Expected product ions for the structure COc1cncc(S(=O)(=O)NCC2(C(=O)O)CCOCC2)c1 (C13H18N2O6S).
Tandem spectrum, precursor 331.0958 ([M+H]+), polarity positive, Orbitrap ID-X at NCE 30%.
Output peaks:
Large (over 30%): 97.0648 [C6H9O+] 201.0329 [C7H9N2O3S+] 255.0798 [C11H15N2O3S+] 285.0905 [C12H17N2O4S+]. Medium (5 to 30%): 108.0444 [C6H6NO+] 113.0835 [C6H11NO+] 174.0221 [C6H8NO3S+] 189.0329 [C6H9N2O3S+].
